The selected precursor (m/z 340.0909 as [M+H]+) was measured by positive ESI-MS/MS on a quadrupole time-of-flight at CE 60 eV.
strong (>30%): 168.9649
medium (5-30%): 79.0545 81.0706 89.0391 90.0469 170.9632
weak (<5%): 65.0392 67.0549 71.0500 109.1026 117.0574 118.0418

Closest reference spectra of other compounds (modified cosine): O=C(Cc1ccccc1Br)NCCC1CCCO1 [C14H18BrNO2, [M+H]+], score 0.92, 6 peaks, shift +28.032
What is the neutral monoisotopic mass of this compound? 339.0834
MolecularFormula: C16H22BrNO2
For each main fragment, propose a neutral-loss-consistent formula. 168.9649 C7H6Br+; 90.0469 C7H6+; 89.0391 C7H5+; 81.0706 C6H9+; 79.0545 C6H7+; 67.0549 C5H7+
Propose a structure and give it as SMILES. CC(C)C1CC(NC(=O)Cc2ccccc2Br)CCO1
